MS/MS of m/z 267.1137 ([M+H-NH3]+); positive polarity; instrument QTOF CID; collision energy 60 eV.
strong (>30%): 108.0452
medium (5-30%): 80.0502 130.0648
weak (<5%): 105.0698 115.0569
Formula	C16H17N3O2
Smiles	Cc1[nH]ccc1C(=O)N1Cc2ccccc2CC1C(N)=O
Name	(3S)-2-(2-methyl-1H-pyrrole-3-carbonyl)-1,2,3,4-tetrahydroisoquinoline-3-carboxamide
